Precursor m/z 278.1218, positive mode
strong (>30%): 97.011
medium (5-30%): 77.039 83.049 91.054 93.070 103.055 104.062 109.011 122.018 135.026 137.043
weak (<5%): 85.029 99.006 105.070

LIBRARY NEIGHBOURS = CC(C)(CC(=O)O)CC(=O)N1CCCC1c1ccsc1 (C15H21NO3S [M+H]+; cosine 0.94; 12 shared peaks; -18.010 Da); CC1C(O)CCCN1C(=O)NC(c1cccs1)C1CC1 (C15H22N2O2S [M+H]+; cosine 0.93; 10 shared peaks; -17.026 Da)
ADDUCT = [M+H-H2O]+
NEUTRAL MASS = 295.1242
FORMULA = C15H21NO3S
FRAGMENTS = 137.043 C8H9S+, 135.026 C8H7S+, 122.018 C7H6S+, 109.011 C6H5S+, 97.011 C5H5S+, 85.029 C4H5O2+, 83.049 C5H7O+, 77.039 C6H5+
SMILES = CC(C)(CC(=O)O)CC(=O)N1CCCC1c1cccs1
INSTRUMENT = Bruker timsTOF Pro 2
COLLISION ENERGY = 60 eV
CCS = 159.8
